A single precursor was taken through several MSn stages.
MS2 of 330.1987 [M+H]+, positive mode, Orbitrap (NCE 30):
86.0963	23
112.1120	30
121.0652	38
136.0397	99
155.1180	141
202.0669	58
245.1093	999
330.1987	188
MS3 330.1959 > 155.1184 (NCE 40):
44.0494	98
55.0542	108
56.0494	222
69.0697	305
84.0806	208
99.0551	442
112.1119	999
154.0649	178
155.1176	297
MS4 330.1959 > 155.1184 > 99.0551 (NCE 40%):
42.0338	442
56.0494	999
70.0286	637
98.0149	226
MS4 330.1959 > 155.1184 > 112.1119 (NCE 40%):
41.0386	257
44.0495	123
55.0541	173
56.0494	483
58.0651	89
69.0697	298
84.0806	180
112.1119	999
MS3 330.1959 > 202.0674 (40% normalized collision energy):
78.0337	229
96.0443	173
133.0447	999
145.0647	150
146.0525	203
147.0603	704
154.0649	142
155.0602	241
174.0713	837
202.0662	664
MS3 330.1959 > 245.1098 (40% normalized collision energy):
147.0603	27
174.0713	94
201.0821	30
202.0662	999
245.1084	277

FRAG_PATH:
C19H25FN3O+ -(C11H10FN)-> C8H15N2O+ -(C4H8)-> C4H7N2O+
C19H25FN3O+ -(C11H10FN)-> C8H15N2O+ -(CHNO)-> C7H14N+
C19H25FN3O+ -(C7H16N2)-> C12H9FNO+
C19H25FN3O+ -(C5H11N)-> C14H14FN2O+
formula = C19H24FN3O
smiles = Cn1cc(-c2ccc(F)cc2)cc1C(=O)NCCN1CCCCC1
name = 4-(4-FLUOROPHENYL)-1-METHYL-N-[2-(PIPERIDIN-1-YL)ETHYL]-1H-PYRROLE-2-CARBOXAMIDE
